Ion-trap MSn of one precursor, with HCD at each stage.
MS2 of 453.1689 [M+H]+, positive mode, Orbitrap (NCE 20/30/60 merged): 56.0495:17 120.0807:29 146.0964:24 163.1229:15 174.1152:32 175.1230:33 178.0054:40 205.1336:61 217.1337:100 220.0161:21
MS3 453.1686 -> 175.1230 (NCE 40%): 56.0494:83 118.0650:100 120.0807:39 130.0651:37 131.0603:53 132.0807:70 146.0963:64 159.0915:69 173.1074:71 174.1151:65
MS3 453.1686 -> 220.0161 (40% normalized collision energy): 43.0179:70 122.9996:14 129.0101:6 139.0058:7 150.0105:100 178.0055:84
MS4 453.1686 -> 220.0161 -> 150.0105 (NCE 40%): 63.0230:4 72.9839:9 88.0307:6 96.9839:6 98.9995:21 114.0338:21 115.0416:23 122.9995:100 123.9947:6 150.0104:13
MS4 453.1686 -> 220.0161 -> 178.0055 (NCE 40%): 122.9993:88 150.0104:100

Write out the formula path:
C24H26ClN4O3+ -(C13H11ClN2O3)-> C11H15N2+
C24H26ClN4O3+ -(C13H19N3O)-> C11H7ClNO2+ -(C3H2O2)-> C8H5ClN+
C24H26ClN4O3+ -(C13H19N3O)-> C11H7ClNO2+ -(C2H2O)-> C9H5ClNO+
1. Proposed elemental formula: C24H25ClN4O3
2. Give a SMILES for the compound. CC(=O)N1CCN(c2ccccc2CNC(=O)c2c(-c3ccccc3Cl)noc2C)CC1
